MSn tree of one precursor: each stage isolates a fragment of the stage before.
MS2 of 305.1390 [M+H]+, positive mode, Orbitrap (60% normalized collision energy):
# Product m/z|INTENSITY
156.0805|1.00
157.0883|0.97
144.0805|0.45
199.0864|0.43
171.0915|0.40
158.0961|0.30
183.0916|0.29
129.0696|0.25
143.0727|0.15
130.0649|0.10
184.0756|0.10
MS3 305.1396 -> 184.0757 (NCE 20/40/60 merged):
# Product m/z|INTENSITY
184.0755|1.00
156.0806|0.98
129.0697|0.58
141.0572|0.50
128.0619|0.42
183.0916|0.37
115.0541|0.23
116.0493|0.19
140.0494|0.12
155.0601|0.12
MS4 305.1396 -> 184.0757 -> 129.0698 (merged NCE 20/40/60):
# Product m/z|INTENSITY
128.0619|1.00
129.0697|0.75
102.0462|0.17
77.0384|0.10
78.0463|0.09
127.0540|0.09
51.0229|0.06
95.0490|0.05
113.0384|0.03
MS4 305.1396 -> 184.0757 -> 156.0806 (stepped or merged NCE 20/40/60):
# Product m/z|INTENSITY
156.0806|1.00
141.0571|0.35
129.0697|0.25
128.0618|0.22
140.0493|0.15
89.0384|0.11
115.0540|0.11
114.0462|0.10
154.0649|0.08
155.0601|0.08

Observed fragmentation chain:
C18H17N4O+ -(C6H7N3)-> C12H10NO+ -(C2HNO)-> C10H9+
C18H17N4O+ -(C6H7N3)-> C12H10NO+ -(CO)-> C11H10N+
Question: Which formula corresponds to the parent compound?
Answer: C18H16N4O
Question: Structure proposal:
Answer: c1(C)ccc2nc(C)c(C(=O)NN=Cc3cccnc3)cc2c1
